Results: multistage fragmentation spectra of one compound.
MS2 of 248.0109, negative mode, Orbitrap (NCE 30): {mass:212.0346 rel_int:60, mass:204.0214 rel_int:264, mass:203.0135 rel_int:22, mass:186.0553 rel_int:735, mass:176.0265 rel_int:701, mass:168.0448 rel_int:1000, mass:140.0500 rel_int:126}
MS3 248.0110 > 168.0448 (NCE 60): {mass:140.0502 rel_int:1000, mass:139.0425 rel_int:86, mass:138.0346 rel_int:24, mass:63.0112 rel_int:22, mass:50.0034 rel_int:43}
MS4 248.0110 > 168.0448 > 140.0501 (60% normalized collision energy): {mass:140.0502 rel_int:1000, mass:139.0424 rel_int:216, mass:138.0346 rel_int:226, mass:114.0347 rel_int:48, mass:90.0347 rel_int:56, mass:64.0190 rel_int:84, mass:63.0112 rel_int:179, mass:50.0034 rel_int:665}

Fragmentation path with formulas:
C12H7ClNO3- -(CHClO2)-> C11H6NO- -(CO)-> C10H6N-
Q: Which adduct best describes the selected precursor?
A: [M-H]-
Q: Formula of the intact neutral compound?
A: C12H8ClNO3
Q: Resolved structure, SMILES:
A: O=C(O)c1ccc(=O)n(-c2cccc(Cl)c2)c1
